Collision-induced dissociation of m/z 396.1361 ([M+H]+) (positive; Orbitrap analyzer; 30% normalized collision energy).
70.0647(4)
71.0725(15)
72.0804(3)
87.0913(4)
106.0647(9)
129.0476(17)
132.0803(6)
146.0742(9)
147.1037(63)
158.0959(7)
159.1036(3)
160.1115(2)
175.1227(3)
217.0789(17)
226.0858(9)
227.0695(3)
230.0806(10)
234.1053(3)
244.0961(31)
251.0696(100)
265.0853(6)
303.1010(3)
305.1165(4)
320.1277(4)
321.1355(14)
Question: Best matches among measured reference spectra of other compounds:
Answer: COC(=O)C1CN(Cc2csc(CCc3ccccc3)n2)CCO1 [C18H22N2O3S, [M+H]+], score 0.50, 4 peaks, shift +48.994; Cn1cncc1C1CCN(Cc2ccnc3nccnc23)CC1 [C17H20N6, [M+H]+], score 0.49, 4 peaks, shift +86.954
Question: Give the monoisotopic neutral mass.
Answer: 395.1304
Question: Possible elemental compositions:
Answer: C23H22ClNO3 (0.0 ppm), C21H21N3O3S (-3.9 ppm), C12H23FN7O3PS (-4.2 ppm); 70 CHNOPSFCl formulas within 5 ppm
Question: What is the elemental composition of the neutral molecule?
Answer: C21H21N3O3S
Question: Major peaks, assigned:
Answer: 321.1355 C20H19NO3+, 251.0696 C16H11O3+, 244.0961 C14H14NO3+, 226.0858 C14H12NO2+, 217.0789 C12H13N2S+, 146.0742 C5H12N3S+, 129.0476 C5H9N2S+, 71.0725 C4H9N+
Question: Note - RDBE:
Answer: 13
Question: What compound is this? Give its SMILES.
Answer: CCC(CC(c1ccccc1)c1c(O)c2ccccc2oc1=O)=NNC(N)=S
Question: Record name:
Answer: 3-{3-[(aminocarbothioyl)hydrazono]-1-phenylpentyl}-4-hydroxy-2H-chromen-2-one
